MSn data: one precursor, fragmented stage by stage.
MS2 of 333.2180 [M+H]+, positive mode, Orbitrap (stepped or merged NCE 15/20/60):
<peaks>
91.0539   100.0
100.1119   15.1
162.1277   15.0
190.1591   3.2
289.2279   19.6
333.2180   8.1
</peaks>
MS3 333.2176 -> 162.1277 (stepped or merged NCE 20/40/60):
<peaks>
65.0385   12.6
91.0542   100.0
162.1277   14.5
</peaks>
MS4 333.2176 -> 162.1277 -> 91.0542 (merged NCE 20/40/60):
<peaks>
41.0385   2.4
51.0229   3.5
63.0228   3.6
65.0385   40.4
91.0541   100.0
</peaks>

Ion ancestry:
C19H29N2O3+ -(C8H13NO3)-> C11H16N+ -(C4H9N)-> C7H7+
Question: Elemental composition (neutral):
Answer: C19H28N2O3
Question: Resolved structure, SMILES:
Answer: CC(C)C(NC(=O)OCc1ccccc1)C(=O)NC1CCCCC1
Question: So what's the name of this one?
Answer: benzyl 1-[(cyclohexylamino)carbonyl]-2-methylpropylcarbamate
